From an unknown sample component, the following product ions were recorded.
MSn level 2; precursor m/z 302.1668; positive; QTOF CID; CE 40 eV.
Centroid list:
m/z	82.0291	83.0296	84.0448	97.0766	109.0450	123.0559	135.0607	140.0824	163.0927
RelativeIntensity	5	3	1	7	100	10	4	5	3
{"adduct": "[M+H]+", "formula": "C17H20FN3O", "smiles": "Cc1c(C(=O)NC(c2ccc(F)cc2)C2CCC2)cnn1C"}
